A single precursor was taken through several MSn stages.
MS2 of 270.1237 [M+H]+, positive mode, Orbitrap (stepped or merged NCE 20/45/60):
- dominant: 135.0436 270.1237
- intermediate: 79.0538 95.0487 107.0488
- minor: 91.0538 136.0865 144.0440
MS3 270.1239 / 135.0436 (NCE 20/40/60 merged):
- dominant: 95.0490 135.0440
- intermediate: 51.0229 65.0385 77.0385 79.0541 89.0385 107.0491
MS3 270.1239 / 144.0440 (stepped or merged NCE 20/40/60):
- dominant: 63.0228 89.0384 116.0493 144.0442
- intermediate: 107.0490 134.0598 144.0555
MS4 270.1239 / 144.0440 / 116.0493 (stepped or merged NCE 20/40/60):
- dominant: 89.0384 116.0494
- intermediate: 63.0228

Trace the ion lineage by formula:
C15H16N3O2+, minus C7H9N3 gives C8H7O2+
{"formula": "C15H15N3O2", "smiles": "O=C(O)c1cccc(CNc2ncnc3c2CCC3)c1"}
